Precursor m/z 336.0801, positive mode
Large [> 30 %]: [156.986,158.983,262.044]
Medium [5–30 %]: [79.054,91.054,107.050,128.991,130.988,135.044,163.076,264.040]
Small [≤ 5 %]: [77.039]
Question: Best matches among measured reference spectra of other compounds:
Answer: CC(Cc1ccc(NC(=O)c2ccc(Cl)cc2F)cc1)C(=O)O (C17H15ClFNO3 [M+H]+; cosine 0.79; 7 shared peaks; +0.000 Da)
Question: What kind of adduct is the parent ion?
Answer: [M+H]+
Question: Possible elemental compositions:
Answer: C10H15ClFN7OS (-0.9 ppm), C17H15ClFNO3 (+1.1 ppm), C7H16ClF2N7O2S (-4.3 ppm), C12H21ClF3NS2 (-8.3 ppm); 89 CHNOPSFCl formulas within 10 ppm
Question: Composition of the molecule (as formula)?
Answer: C17H15ClFNO3
Question: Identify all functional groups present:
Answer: ester, amide, benzene ring, aryl fluoride, aryl chloride
Question: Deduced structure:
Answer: C(NC(=O)c1cc(Cl)ccc1F)(C(=O)OCC)c1ccccc1
Question: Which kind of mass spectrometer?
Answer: Bruker timsTOF Pro 2
Question: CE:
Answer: stepped 20/40/60 eV
Question: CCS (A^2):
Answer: 173.3
